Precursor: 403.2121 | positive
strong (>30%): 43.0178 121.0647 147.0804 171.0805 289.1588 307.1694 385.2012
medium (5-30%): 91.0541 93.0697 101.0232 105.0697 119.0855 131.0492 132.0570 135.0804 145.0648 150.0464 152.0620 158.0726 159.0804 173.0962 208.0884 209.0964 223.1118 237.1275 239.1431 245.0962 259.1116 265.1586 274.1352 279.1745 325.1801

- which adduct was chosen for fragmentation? [M+H]+
- Formula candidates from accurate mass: C14H32F2N6OS2 (+0.3 ppm), C23H30O6 (+1.5 ppm), C15H28FN8O2P (-2.1 ppm), C16H28ClFN8O (-2.6 ppm), C13H31FN6O5S (-3.1 ppm); 50 CHNOPSFCl formulas within 5 ppm
- MolecularFormula: C23H30O6
- What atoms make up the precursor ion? C23H31O6+
- Which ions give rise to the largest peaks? 385.2012 C23H29O5+, 307.1694 C21H23O2+, 289.1588 C21H21O+, 147.0804 C10H11O+, 121.0647 C8H9O+
- Which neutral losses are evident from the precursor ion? H2O (water) to 385.2012
- From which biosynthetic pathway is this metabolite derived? Terpenoids; Steroids; Pregnane steroids
- SMILES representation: CC(=O)OCC(=O)C1(O)CCC2C3CCC4=CC(=O)C=CC4(C)C3C(O)CC21C
- Name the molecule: prednisolone acetate
- Instrument: Orbitrap ID-X, MSn scans merged into one pseudo-MS2
- Energy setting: NCE 15/20/40/60 merged
